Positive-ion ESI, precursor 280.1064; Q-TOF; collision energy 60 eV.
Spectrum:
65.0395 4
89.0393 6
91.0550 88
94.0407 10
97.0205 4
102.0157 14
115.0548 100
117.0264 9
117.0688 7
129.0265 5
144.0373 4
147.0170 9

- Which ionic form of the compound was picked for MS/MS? [M+H]+
- Neutral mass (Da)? 279.0983
- Lost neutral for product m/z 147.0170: C9H11N
- Which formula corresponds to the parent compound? C14H12F3N3
- Degrees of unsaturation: 9
- Resolved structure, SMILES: FC(F)(F)c1ccnc(NC2CC2c2ccccc2)n1
